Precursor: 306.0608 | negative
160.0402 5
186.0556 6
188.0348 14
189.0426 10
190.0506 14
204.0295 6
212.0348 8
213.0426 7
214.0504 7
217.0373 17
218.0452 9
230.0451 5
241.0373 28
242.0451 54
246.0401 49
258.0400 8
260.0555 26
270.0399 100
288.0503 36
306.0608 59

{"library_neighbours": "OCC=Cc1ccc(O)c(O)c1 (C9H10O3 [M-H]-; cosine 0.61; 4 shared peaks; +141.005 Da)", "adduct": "[M-H]-", "candidate_formulas": "C13H8F3N5O (-0.1 ppm), C8H14FN7OS2 (-1.5 ppm), C10H21Cl2FNO2P (+3.2 ppm), C14H13NO7 (-3.7 ppm), C10H9F4N5O2 (-3.8 ppm); 27 CHNOPSFCl formulas within 5 ppm", "formula": "C14H13NO7", "fragments": "288.0503 C14H10NO6-, 270.0399 C14H8NO5-, 260.0555 C13H10NO5-, 246.0401 C12H8NO5-, 242.0451 C13H8NO4-", "neutral_losses": "H2O (water) to 288.0503, H4O2 (two waters) to 270.0399", "class": "Organoheterocyclic compounds > Quinolines and derivatives > Benzoquinolines", "np_class": "Alkaloids > Tyrosine alkaloids > Amarylidaceae alkaloids", "smiles": "O=C1NC2C(=CC(O)C(O)C2O)c2cc3c(c(O)c21)OCO3", "name": "Narciclasine", "main_family": "Amaryllidaceae", "instrument": "Orbitrap ID-X, MSn scans merged into one pseudo-MS2", "collision_energy": "stepped or merged NCE 20/30/40/60"}
